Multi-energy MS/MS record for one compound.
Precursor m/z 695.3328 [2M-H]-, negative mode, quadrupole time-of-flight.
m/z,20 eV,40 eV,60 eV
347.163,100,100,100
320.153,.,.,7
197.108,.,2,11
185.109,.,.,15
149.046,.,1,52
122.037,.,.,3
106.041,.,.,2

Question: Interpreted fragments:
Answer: 347.163 C19H19N6O-; 197.108 C13H13N2-; 185.109 C12H13N2-; 149.046 C6H5N4O-
Question: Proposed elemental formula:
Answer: C19H20N6O
Question: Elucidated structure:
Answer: Cc1noc2ncnc(N3CCC(Cc4nc5ccccc5[nH]4)CC3)c12
